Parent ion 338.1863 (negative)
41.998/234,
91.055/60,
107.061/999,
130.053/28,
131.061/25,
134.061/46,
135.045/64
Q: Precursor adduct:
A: [M-H]-
Q: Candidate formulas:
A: C15H25F4N3O (+0.6 ppm), C13H22FN9O (+1.3 ppm), C14H30ClN3O4 (+3.2 ppm), C20H25N3O2 (-3.2 ppm), C11H27FN7O2P (-3.6 ppm); 14 CHNOPSFCl formulas within 5 ppm
Q: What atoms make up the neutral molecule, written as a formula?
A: C20H25N3O2
Q: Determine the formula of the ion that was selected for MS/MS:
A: C20H24N3O2-
Q: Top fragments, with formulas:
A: 107.061 C6H7N2-, 91.055 C7H7-, 41.998 CNO-
Q: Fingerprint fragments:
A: 41.998 = cyanate
Q: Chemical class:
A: Anilides
Q: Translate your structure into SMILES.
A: C(CCCCC(=O)Nc1ccccc1N)NC(=O)c1ccc(C)cc1
Q: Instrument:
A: Orbitrap ID-X
Q: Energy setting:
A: 60% (normalized)
